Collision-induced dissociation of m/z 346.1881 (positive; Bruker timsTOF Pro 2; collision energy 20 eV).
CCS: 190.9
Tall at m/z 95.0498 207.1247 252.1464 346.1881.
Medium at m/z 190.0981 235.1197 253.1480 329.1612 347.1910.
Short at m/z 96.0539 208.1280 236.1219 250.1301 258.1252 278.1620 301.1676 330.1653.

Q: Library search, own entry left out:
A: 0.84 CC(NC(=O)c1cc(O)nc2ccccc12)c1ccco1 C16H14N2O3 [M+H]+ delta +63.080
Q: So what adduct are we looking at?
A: [M+H]+
Q: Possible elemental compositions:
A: C17H23N5O3 (+2.1 ppm), C17H26ClF2N3 (+7.2 ppm), C10H28FN7OS2 (+8.0 ppm), C22H23N3O (-9.5 ppm); 37 CHNOPSFCl formulas within 10 ppm
Q: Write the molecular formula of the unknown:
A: C17H23N5O3
Q: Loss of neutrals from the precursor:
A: H3N (ammonia) to 329.1612
Q: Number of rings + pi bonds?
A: 9
Q: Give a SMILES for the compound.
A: CC(NC(=O)CN1CCCC(c2cc(C(N)=O)[nH]n2)C1)c1ccco1
